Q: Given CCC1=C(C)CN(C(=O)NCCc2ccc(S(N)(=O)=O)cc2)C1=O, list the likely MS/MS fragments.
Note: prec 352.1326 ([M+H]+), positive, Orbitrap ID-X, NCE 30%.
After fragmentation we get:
strong (>30%): 126.0910 [C7H12NO+]
medium (5-30%): 131.0600 [C8H7N2+] 167.0159 [C8H7O2S+] 170.0810 181.0970 [C9H13N2O2+]
weak (<5%): 121.0644 124.0754 [C7H10NO+] 335.1063 [C16H19N2O4S+]
